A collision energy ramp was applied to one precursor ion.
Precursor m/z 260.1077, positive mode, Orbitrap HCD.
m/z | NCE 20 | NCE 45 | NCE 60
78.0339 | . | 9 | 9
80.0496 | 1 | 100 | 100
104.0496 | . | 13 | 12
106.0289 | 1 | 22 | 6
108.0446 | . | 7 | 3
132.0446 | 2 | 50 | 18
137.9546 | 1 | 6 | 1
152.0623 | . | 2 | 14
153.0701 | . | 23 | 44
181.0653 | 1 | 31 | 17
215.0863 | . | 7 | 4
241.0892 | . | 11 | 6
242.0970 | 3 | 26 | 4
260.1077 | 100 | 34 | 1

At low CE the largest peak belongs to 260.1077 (C18H14NO+); by high CE, 80.0496 (C5H6N+) is largest.
ADDUCT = [M+H]+
FRAGMENTS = 242.0970 C18H12N+; 241.0892 C18H11N+; 181.0653 C13H9O+; 153.0701 C12H9+; 152.0623 C12H8+; 132.0446 C8H6NO+; 106.0289 C6H4NO+; 104.0496 C7H6N+
FORMULA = C18H13NO
SMILES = c1ncccc1C(=O)C=Cc1ccc2ccccc2c1
